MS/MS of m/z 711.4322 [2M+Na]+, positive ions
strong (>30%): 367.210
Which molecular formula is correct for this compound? C19H28N4O2
Main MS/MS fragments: 367.210 C19H28N4NaO2+
Instrument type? Bruker timsTOF Pro 2
Energy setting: stepped 20/40/60 eV
CCS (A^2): 273.2
